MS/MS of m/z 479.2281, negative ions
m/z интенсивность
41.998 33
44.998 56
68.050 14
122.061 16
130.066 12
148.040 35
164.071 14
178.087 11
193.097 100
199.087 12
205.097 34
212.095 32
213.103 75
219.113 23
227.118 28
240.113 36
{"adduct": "[M+HCOO]-", "formula": "C25H30N4O3", "fragments": "240.113 C14H14N3O-, 213.103 C13H13N2O-, 205.097 C11H13N2O2-, 193.097 C10H13N2O2-, 148.040 C8H6NO2-", "rdbe": "13", "smiles": "COc1cccc(CNC(=O)CN2CCC3(CC2)N=C(c2ccc(C)c(C)c2)C(=O)N3)c1", "instrument": "Orbitrap ID-X", "collision_energy": "NCE 60"}
